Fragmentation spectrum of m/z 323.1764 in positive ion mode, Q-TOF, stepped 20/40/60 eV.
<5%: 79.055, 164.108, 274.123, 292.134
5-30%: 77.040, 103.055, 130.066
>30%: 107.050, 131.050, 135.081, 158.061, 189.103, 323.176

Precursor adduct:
[M+H]+
What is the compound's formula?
C20H22N2O2
What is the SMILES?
CC(Cc1ccc(O)cc1)N(C)Cc1cc2ccccc2c(=O)[nH]1
